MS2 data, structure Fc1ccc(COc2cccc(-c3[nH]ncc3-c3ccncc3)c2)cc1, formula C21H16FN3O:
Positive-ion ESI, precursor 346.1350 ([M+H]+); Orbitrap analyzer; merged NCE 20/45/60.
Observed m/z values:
intense (>30%) | 208.087; 209.095; 236.082; 237.090; 346.135
moderate (5-30%) | 109.045
faint (<5%) | 183.079; 194.072
